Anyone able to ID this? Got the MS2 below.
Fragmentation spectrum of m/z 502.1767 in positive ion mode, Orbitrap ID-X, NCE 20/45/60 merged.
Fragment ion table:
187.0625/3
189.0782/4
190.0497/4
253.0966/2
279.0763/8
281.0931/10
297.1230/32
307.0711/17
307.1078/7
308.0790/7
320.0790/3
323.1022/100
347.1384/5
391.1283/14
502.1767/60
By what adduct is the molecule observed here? [M+H]+. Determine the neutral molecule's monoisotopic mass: 501.1700. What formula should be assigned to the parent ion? C28H25FN3O5+. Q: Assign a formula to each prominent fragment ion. 391.1283 C22H19N2O5+, 323.1022 C18H15N2O4+, 307.0711 C17H11N2O4+, 297.1230 C17H17N2O3+, 279.0763 C16H11N2O3+. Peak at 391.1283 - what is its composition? C22H19N2O5+. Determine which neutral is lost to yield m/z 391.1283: C6H6FN. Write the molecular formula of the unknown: C28H24FN3O5. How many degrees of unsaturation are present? 18. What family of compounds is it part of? Ethers. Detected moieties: amide, methoxy, benzene ring, pyridine, aryl fluoride. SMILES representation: COc1cc2nccc(Oc3ccc(NC(=O)C4(C(=O)Nc5ccc(F)cc5)CC4)cc3)c2cc1OC. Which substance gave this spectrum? Cabozantinib.
